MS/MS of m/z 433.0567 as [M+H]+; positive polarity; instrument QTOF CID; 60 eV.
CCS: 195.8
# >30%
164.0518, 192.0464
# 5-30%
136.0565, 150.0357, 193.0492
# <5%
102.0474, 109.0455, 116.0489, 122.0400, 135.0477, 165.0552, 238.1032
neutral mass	432.0485
formula	C20H18BrFN2O3
fragments	192.0464 C10H7FNO2+; 164.0518 C9H7FNO+; 150.0357 C8H5FNO+; 136.0565 C8H7FN+; 122.0400 C7H5FN+
diagnostic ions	109.0455 = fluorobenzyl
rdbe	12
groups	amide; lactam; benzene ring; morpholine; aryl fluoride; aryl bromide
smiles	O=C1CCc2cc(C(=O)N3CCOC(c4ccccc4Br)C3)c(F)cc2N1
name	6-[2-(2-bromophenyl)morpholine-4-carbonyl]-7-fluoro-1,2,3,4-tetrahydroquinolin-2-one
